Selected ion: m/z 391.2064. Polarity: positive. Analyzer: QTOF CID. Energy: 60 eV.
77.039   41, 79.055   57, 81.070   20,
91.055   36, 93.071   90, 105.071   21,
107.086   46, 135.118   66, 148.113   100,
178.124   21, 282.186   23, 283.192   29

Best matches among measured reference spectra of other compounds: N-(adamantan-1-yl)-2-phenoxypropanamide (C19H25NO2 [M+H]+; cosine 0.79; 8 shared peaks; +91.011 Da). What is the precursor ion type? [M+H]+. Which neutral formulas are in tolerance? C11H31FN8O2S2 (-1.1 ppm), C14H30N8OS2 (+1.9 ppm), C21H30N2O3S (+3.6 ppm), C13H27ClN10O2 (-4.0 ppm), C19H22N10 (-9.7 ppm); 81 CHNOPSFCl formulas within 10 ppm. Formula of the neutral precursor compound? C21H30N2O3S. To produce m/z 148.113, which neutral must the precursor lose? C11H17NO3S. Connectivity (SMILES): c1cc(S(=O)(=O)N(C)C)ccc1C(C)C(=O)N1CC2CC3CC(C2)CC1C3.
